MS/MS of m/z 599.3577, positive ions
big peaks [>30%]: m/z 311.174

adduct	[2M+Na]+
neutral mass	288.1838
formula	C17H24N2O2
fragments	311.174 C17H24N2NaO2+
instrument	Bruker timsTOF Pro 2
collision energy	40 eV
ccs	254.6
